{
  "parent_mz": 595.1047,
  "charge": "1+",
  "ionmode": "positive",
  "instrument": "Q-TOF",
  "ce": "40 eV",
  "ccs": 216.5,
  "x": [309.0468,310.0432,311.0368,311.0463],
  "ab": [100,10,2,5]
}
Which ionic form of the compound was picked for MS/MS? [2M+Na]+
Q: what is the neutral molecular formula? C15H11FN2OS
Determine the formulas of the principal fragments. 309.0468 C15H11FN2NaOS+
